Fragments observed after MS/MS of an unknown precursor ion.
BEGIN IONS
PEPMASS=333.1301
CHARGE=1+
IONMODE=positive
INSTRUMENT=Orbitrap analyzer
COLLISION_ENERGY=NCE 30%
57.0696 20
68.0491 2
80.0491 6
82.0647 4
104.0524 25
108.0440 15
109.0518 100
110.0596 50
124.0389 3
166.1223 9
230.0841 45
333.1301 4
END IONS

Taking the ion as [M+H]+, the neutral mass is 333.1301 - 1.0073 = 332.1228 Da.
At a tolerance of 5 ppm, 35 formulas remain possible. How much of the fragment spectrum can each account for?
C14H24N2O3S2 0.0 ppm, 100%
C12H18F2N6OS -0.8 ppm, 99%
C13H19F2N4O2P +4.4 ppm, 91%
Looks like C14H24N2O3S2 is the answer: fragments fit, 0.0 ppm, RDBE 4.
Assign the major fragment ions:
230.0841 C10H16NO3S+, loss of C4H9NS
110.0596 C6H8NO+, loss of C8H17NO2S2
109.0518 C6H7NO+, loss of C8H18NO2S2
104.0524 C4H10NS+, loss of C10H15NO3S
57.0696 C4H9+, loss of C10H16N2O3S2; butyl cation
Matched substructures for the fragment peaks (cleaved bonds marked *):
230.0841 *C(CNS(=O)(=O)CC(C)C)c1ccoc1
110.0596 *NCC(*)c1ccoc1
109.0518 *NCC(*)c1ccoc1
104.0524 *N1CCSCC1
In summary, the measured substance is C1CSCCN1C(CNS(=O)(=O)CC(C)C)c1ccoc1, of composition C14H24N2O3S2.
